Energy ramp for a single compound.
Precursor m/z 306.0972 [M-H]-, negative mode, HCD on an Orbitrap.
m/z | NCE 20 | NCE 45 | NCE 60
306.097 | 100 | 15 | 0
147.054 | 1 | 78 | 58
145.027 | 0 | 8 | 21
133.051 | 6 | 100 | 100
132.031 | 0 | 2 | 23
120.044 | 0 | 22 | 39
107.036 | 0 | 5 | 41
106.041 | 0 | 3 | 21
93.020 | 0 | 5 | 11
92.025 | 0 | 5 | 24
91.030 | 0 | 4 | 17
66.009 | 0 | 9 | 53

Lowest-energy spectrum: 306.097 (C14H11F3N5-) on top. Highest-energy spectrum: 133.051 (C6H5N4-) on top.
1. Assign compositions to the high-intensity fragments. 147.054 C6H5N5-; 145.027 C7H4F3-; 133.051 C6H5N4-; 132.031 C5H2N5-; 120.044 C5H4N4-
2. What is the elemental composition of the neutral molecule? C14H12F3N5
3. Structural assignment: Cc1cc(NCc2ccc(C(F)(F)F)cc2)n2ncnc2n1
